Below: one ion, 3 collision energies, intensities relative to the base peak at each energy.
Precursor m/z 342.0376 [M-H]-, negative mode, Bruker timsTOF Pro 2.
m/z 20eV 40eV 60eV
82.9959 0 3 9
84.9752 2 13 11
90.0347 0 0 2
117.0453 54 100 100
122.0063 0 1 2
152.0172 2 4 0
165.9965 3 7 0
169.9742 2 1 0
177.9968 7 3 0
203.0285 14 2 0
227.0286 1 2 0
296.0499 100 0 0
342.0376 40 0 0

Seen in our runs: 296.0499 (C15H10N3O2S-) tops the low-energy scan, 117.0453 (C7H5N2-) tops the high-energy scan.
1. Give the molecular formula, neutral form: C16H13N3O2S2
2. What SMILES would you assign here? N#Cc1ccc(NC(=O)C2CSCN2C(=O)c2ccsc2)cc1
